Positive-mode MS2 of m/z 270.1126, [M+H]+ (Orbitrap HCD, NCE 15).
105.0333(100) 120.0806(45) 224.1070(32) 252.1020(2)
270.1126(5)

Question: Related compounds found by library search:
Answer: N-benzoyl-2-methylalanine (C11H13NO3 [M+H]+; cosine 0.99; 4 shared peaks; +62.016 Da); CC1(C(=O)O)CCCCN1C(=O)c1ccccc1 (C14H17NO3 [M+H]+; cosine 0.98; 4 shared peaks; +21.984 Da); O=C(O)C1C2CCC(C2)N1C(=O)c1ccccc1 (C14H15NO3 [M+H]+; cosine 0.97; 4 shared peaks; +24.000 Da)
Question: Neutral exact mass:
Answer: 269.1052
Question: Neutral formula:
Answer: C16H15NO3
Question: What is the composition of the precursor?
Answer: C16H16NO3+
Question: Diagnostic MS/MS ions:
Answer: 120.0806 = phenylalanine immonium, 105.0333 = benzoyl
Question: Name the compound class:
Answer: Organic acids and derivatives / Carboxylic acids and derivatives
Question: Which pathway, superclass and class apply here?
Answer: Amino acids and Peptides / Small peptides
Question: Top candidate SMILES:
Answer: O=C(NC(Cc1ccccc1)C(=O)O)c1ccccc1
Question: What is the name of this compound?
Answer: N-Benzoyl-l-phenylalanine
Question: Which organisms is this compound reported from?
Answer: Penicillium brevicompactum
